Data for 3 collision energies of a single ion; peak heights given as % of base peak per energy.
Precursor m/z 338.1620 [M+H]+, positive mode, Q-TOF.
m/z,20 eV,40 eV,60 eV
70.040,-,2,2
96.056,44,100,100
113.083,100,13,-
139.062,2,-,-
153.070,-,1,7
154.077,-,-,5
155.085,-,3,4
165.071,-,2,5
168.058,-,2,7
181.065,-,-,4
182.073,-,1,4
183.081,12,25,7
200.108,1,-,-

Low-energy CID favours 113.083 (C4H9N4+), whereas high-energy CID favours 96.056 (C4H6N3+).
Exercise: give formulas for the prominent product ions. 183.081 C13H11O+, 113.083 C4H9N4+, 96.056 C4H6N3+. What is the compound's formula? C18H19N5O2. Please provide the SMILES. c1c(CNC(=O)NC(C)c2nc[nH]n2)cccc1Oc1ccccc1.
